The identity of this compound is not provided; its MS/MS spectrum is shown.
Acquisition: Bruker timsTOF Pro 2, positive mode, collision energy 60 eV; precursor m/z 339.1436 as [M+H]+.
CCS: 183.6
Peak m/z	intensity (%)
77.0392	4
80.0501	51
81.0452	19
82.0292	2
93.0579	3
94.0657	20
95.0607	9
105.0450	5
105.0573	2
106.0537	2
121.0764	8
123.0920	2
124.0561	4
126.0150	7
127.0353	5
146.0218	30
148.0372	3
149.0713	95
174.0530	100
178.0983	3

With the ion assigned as [M+H]+, the free molecule has mass 339.1436 - 1.0073 = 338.1363.
formula_candidates=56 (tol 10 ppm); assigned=C16H17F3N4O; error=+2.6 ppm; rdbe=9
Fragment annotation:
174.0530 C8H7F3N+, loss of C8H11N3O
149.0713 C8H9N2O+, loss of C8H9F3N2
146.0218 C6H3F3N+, loss of C10H15N3O
126.0150 C6H2F2N+, loss of C10H16FN3O
121.0764 C7H9N2+, loss of C9H9F3N2O
95.0607 C5H7N2+, loss of C11H11F3N2O
81.0452 C4H5N2+, loss of C12H13F3N2O
Annotation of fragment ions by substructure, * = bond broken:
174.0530 *CCc1cc(C(F)(F)F)ccn1
149.0713 *C(=O)c1cc(C2CC2)n(C)n1
146.0218 *c1cc(C(F)(F)F)ccn1
121.0764 *c1cc(C2CC2)n(C)n1
Taken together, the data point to Cn1nc(C(=O)NCCc2cc(C(F)(F)F)ccn2)cc1C1CC1 (C16H17F3N4O).
